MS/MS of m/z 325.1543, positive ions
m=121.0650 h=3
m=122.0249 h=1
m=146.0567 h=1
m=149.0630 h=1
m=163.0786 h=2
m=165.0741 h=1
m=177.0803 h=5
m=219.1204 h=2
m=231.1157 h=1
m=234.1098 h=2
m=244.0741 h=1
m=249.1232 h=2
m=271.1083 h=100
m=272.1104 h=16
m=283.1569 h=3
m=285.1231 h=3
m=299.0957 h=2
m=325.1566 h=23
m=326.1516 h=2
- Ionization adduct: [M+H]+
- Exact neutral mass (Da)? 324.1474
- Candidate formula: C19H20N2O3
- Top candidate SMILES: O=C(NCc1ccc(OCC2CC2)nc1)C1Cc2ccccc2O1
- Which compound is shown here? N-{[6-(cyclopropylmethoxy)pyridin-3-yl]methyl}-2,3-dihydro-1-benzofuran-2-carboxamide
- Instrument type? Bruker timsTOF Pro 2
- Energy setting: 20 eV
- CCS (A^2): 181.0
